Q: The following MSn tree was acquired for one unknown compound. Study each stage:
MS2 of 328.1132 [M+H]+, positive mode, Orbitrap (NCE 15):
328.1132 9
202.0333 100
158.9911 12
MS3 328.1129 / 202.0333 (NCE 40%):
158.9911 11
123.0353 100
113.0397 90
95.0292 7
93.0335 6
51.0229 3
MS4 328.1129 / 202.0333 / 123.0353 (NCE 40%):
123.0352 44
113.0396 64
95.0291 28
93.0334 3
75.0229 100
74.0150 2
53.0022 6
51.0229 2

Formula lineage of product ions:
C14H19FN3O3S+, minus C6H10N2O gives C8H9FNO2S+
formula	C14H18FN3O3S
smiles	CN(Cc1noc(C(C)(C)C)n1)S(=O)(=O)c1ccc(F)cc1
name	N-[(5-tert-butyl-1,2,4-oxadiazol-3-yl)methyl]-4-fluoro-N-methylbenzene-1-sulfonamide
